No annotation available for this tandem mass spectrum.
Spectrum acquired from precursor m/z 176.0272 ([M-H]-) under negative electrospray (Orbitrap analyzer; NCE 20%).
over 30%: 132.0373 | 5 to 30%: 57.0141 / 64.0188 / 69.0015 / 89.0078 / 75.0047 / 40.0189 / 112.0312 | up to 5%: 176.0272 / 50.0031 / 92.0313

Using [M-H]-, the arithmetic 176.0272 + 1.0073 gives 177.0345 Da for M.
Accurate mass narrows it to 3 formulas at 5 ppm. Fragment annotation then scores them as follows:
C10H8ClN -0.3 ppm, 16%
C5H5F2N3O2 -2.9 ppm, 100%
C8H4FN3O +3.6 ppm, 35%
With C5H5F2N3O2, the peak at m/z 132.0373 becomes C4H4F2N3-; with C8H4FN3O it stays unassigned.
The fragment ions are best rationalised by C5H5F2N3O2 (delta -2.9 ppm, RDBE 4).
Fragment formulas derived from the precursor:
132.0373 C4H4F2N3-, loss of carbon dioxide (CO2)
112.0312 C4H3FN3-, loss of CHFO2
The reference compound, FC(F)c1c(C(=O)O)nnn1C, has the formula C5H5F2N3O2.
